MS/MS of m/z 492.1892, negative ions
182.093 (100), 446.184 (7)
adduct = [M+HCOO]-
neutral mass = 447.1907
candidate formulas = C24H25N5O4 (+0.8 ppm), C20H33NO8S (-3.8 ppm), C13H27F2N7O8 (+4.7 ppm), C22H22FN9O (-4.8 ppm), C16H30ClN9O2S (-4.9 ppm); 77 CHNOPSFCl formulas within 5 ppm
formula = C24H25N5O4
smiles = c1cccc2c1CCN2C(=O)c1cccc(NC(=O)N2CCC3(CC2)NC(=O)N(C)C3=O)c1
instrument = Orbitrap ID-X
collision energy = NCE 20
